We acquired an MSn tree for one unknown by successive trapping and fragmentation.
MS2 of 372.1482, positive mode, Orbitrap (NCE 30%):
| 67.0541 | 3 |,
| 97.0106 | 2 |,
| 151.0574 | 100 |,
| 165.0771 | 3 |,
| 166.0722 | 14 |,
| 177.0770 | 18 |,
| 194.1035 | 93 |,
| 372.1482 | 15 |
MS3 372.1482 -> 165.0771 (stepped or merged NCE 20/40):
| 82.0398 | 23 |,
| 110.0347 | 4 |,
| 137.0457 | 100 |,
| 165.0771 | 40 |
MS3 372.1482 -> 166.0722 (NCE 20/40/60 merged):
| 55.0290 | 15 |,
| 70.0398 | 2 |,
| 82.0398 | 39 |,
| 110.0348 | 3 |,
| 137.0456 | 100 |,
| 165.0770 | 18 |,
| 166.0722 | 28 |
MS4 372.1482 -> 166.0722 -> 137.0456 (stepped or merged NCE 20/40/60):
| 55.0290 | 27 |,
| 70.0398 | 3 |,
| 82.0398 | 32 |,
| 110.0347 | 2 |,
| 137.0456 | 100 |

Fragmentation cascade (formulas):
C18H22N5O2S+ -(C11H13NOS)-> C7H9N4O+
C18H22N5O2S+ -(C12H14OS)-> C6H8N5O+ -(CH3N)-> C5H5N4O+
{"adduct": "[M+H]+", "formula": "C18H21N5O2S", "smiles": "CCOc1nccn2c(CNC(=O)C3(c4cccs4)CCCC3)nnc12"}
